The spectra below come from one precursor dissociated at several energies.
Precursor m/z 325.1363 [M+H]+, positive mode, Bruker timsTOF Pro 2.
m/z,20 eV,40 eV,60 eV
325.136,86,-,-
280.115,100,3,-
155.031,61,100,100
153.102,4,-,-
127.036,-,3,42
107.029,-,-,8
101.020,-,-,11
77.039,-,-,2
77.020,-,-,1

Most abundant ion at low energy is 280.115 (C15H16F2NO2+); at high energy it is 155.031 (C8H5F2O+).
Molecular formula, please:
C16H18F2N2O3
What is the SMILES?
C(=O)(c1c(F)cc(C)cc1F)N1CC2COCCC2(C(N)=O)C1
